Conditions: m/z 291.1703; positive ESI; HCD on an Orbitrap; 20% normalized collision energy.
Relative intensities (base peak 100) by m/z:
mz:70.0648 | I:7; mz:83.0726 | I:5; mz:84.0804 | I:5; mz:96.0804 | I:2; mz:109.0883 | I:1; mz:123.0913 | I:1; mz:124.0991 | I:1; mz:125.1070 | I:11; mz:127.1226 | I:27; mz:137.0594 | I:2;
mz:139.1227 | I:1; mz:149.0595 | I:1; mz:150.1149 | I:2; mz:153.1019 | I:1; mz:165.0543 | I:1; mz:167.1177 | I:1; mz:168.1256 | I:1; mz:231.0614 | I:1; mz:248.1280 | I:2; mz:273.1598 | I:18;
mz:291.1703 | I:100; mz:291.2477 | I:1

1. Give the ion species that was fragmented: [M+H]+
2. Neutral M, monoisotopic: 290.1630
3. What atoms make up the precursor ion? C16H23N2O3+
4. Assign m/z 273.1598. C16H21N2O2+
5. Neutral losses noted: H2O (water) to 273.1598
6. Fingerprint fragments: 70.0648 = pyrrolinium (proline/pyrrolidine immonium)
7. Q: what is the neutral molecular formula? C16H22N2O3
8. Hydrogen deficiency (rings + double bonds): 7
9. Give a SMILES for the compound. COc1ccc(OCC(=O)N2CCN3CCCC3C2)cc1
